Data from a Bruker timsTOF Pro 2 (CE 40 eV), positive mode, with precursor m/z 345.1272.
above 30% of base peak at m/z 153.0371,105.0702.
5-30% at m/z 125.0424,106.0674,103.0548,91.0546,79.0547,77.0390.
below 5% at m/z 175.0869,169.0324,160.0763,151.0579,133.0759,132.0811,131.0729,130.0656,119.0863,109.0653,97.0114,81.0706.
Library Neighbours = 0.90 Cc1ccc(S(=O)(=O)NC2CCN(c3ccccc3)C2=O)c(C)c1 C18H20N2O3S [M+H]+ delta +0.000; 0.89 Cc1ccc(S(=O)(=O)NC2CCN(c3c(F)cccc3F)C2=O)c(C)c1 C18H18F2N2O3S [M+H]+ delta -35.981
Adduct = [M+H]+
Formula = C18H20N2O3S
Groups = lactam, sulfonamide, benzene ring
Smiles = Cc1ccc(S(=O)(=O)NC2CCN(c3ccccc3)C2=O)cc1C
Name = 3,4-dimethyl-N-(2-oxo-1-phenylpyrrolidin-3-yl)benzene-1-sulfonamide
